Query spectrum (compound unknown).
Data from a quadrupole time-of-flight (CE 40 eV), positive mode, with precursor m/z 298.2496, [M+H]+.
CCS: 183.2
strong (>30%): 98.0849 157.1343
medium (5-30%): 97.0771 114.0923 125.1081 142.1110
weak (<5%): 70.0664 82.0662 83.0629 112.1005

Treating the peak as [M+H]+ leaves a neutral of 298.2496 - 1.0073 = 297.2423 Da.
3 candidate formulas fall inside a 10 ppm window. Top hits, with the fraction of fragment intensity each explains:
C16H31N3O2 +2.3 ppm, 98%
C9H28FN9O +7.5 ppm, 0%
C11H29F2N7 -9.8 ppm, 0%
Peak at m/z 157.1343: consistent with C8H17N2O+ from C16H31N3O2, impossible for C11H29F2N7.
In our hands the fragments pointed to C16H31N3O2: +2.3 ppm, RDBE 3.
Observed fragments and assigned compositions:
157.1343 C8H17N2O+, loss of C8H15NO
142.1110 C7H14N2O+, loss of C9H18NO
125.1081 C7H13N2+, loss of C9H19NO2
114.0923 C6H12NO+, loss of C10H20N2O
98.0849 C5H10N2+, loss of C11H22NO2
97.0771 C5H9N2+, loss of C11H23NO2
82.0662 C5H8N+, loss of C11H24N2O2
70.0664 C4H8N+, loss of C12H24N2O2
Substructure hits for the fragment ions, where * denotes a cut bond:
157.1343 *CN1CCN(CCOC)CC1
142.1110 *N1CCN(CCOC)CC1
Solution: N-cyclohexyl-3-[4-(2-methoxyethyl)piperazin-1-yl]propanamide (C16H31N3O2), SMILES COCCN1CCN(CCC(=O)NC2CCCCC2)CC1.
